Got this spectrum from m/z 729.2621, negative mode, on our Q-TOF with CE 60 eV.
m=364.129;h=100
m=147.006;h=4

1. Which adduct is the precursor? [2M-H]-
2. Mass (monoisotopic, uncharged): 365.1351
3. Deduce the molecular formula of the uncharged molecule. C18H18F3N3O2
4. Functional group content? amide, phenol, tertiary amine, benzene ring, pyridine, piperidine, aryl fluoride
5. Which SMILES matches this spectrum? O=C(NC1CCN(Cc2ccncc2)CC1)c1cc(F)c(F)c(O)c1F
